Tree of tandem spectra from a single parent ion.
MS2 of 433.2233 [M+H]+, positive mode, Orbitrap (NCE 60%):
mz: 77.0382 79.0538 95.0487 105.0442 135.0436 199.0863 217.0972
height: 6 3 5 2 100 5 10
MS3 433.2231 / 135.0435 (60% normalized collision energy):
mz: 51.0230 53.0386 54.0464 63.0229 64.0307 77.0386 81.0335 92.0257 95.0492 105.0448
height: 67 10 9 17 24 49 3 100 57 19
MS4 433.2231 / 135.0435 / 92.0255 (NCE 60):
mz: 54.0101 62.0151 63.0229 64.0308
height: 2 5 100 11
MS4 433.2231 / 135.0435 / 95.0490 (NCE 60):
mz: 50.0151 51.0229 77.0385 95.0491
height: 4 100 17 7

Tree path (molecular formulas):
C25H29N4O3+, minus C17H22N4O gives C8H7O2+, minus C2H3O gives C6H4O+
C25H29N4O3+, minus C17H22N4O gives C8H7O2+, minus C2O gives C6H7O+
formula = C25H28N4O3
smiles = C(=O)(c1cc(-c2ccc(C)cc2C)n[nH]1)N1CCC(NC(=O)c2ccccc2OC)CC1
